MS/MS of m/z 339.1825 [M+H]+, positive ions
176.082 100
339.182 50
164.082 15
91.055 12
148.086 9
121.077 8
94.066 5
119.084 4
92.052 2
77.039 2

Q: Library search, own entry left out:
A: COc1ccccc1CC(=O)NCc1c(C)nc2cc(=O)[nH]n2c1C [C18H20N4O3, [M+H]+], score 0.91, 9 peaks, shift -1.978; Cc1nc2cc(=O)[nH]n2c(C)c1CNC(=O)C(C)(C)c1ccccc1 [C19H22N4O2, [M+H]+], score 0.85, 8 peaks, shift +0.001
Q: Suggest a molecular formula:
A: C19H22N4O2
Q: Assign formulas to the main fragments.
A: 176.082 C9H10N3O+; 164.082 C8H10N3O+; 148.086 C8H10N3+; 119.084 C9H11+; 91.055 C7H7+
Q: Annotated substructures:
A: amide; benzene ring; pyrazole; pyrimidine
Q: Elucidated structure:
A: Cc1nc2cc(=O)[nH]n2c(C)c1CNC(=O)C(C)Cc1ccccc1
Q: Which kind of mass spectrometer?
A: Bruker timsTOF Pro 2
Q: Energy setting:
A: 20/40/60 eV combined
Q: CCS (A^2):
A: 175.3
